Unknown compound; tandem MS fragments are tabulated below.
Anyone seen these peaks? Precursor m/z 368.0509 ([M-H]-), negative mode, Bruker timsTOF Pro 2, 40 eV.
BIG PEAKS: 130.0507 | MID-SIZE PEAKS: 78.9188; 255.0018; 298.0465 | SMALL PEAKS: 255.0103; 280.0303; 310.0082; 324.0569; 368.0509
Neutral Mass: 369.0576
Precursor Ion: C16H19BrNO4-
Fragments: 298.0465 C13H17BrNO2-, 130.0507 C5H8NO3-, 78.9188 Br-
Diagnostic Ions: 78.9188 = bromide
Formula: C16H20BrNO4
Rdbe: 7
Groups: carboxylic acid; amide; benzene ring; morpholine; aryl bromide
Smiles: CCC(Cc1cccc(Br)c1)C(=O)N1CCOC(C(=O)O)C1
Name: 4-{2-[(3-bromophenyl)methyl]butanoyl}morpholine-2-carboxylic acid
